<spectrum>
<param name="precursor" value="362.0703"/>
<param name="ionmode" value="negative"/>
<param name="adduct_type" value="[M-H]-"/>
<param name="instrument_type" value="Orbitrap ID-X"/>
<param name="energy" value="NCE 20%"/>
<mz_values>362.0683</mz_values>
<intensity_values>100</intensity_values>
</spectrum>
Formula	C20H14ClN3O2
